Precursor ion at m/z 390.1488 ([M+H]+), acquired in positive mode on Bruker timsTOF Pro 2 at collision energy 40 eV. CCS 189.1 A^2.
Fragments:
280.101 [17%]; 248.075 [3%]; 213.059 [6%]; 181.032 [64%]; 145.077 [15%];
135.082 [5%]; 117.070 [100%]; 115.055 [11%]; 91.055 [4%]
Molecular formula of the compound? C19H23N3O4S. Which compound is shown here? 3-cyclopropyl-5-[(2R,4S)-1-(2,3-dihydro-1H-indene-5-sulfonyl)-4-methoxypyrrolidin-2-yl]-1,2,4-oxadiazole. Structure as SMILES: COC1CC(c2nc(C3CC3)no2)N(S(=O)(=O)c2ccc3c(c2)CCC3)C1.
